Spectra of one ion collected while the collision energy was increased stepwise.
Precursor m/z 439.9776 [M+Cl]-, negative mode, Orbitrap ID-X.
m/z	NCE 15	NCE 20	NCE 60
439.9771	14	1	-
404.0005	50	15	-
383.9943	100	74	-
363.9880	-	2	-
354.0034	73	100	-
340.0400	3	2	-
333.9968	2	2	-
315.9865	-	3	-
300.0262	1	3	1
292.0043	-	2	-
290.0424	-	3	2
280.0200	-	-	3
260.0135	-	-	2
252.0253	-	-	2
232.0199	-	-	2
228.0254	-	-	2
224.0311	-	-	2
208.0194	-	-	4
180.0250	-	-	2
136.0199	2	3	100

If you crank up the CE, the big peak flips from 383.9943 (C16H6F4NO4S-) to 136.0199 (C7H3FNO-).
Composition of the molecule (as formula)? C16H8F5NO4S. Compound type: Organooxygen compounds / Ethers. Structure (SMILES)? c12c(ccc(Oc3cc(F)cc(C#N)c3)c1C(F)F)S(=O)(=O)C(F)(F)C2O. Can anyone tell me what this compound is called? HIF-2alpha-IN-1.
